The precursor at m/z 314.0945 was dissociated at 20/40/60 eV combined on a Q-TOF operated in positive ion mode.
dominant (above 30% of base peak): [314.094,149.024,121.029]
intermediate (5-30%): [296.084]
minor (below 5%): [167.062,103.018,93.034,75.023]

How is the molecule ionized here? [M+H]+. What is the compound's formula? C16H12FN3O3. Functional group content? carboxylic acid; amide; benzene ring; imidazole; aryl fluoride. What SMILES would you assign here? Cn1c(NC(=O)c2cccc(C(=O)O)c2)nc2cc(F)ccc21. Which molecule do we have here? 3-[(5-fluoro-1-methyl-1H-1,3-benzodiazol-2-yl)carbamoyl]benzoic acid.
